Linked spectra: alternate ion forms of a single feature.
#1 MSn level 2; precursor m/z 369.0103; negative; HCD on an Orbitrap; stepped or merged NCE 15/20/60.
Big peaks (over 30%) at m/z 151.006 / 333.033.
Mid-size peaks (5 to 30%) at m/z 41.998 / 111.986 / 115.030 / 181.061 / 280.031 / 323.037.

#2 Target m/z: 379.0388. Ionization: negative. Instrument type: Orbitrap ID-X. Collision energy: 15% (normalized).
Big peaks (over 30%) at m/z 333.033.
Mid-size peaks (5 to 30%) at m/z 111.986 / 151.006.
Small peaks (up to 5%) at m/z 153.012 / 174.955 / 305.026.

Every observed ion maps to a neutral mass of 334.0409 from 369.0103 as [M+Cl]-; 334.0406 from 379.0388 as [M+HCOO]-.
formula: C13H11ClN6OS
fragments: from the [M+Cl]- precursor, 333.033 C13H10ClN6OS-; 41.998 CNO-
smiles: Cc1ncc(CNC(=O)c2ccc(-n3cnnn3)cc2Cl)s1
